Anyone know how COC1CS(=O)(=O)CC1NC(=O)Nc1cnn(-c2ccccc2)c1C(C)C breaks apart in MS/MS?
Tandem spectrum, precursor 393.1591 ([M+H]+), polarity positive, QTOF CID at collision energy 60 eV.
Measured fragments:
	228.1143:45
	212.0835:26
	186.0679:100
	185.1084:23
	158.0798:23
	143.0616:34
	131.0617:28
	104.0501:22
CCS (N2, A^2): 198.1
